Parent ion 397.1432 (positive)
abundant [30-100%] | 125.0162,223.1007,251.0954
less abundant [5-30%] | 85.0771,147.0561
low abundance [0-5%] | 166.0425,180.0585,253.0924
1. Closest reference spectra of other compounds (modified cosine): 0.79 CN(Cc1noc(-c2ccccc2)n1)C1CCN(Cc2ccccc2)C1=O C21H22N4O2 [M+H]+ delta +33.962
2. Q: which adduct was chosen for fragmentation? [M+H]+
3. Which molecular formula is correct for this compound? C21H21ClN4O2
4. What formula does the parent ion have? C21H22ClN4O2+
5. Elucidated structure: CC(c1nc2ccccc2c(=O)[nH]1)N1CCN(Cc2ccc(Cl)cc2)C(=O)C1
6. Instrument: Bruker timsTOF Pro 2
7. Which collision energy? 40 eV
8. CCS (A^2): 193.8
